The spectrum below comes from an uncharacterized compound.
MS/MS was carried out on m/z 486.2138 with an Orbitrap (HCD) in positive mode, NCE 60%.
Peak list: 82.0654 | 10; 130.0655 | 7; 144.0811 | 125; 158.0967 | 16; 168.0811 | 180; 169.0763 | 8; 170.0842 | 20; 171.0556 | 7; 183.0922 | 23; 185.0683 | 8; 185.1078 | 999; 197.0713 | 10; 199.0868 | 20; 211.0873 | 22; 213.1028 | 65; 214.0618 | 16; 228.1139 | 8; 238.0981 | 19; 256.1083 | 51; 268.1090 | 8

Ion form [M+H-H2O]+; neutral M computed as 486.2138 + 17.0033 = 503.2171.
Even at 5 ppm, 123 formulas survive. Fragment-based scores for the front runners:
C19H31ClFN9O4 -0.1 ppm, 99%
C18H31FN9O5P +0.2 ppm, 100%
C27H29N5O5 +0.4 ppm, 100%
C22H32F3N5O3S -1.4 ppm, 100%
Coverage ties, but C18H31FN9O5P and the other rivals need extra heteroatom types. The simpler C27H29N5O5 is right (+0.4 ppm; RDBE 16).
Main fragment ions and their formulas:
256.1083 C14H14N3O2+, loss of C13H14N2O2
213.1028 C13H13N2O+, loss of C14H15N3O3
185.1078 C12H13N2+, loss of C15H15N3O4
168.0811 C12H10N+, loss of C15H18N4O4
144.0811 C10H10N+, loss of C17H18N4O4
Fragment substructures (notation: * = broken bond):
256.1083 *C1C(=O)NC(*)(C(C)C)c2nc3ccccc3c(=O)n21
213.1028 *CC1(*)c2ccccc2N2C(=O)C(C)(C)NC21
Predicted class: Benzodiazines
Taxa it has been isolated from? Pseudallescheria boydii
The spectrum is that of Scequinadoline I, C27H29N5O5, SMILES CC(C)C1(O)NC(=O)C(CC2(O)c3ccccc3N3C(=O)C(C)(C)NC32)n2c1nc1ccccc1c2=O.
